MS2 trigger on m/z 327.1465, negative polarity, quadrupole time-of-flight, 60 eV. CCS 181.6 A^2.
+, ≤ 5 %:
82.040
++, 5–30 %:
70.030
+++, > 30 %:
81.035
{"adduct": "[M-H]-", "formula": "C17H20N4O3", "fragments": "81.035 C5H5O-; 70.030 C3H4NO-", "rdbe": "10", "smiles": "Cc1ccc(C(=O)NC2CCN(C(=O)Nc3ccncc3)CC2)o1"}
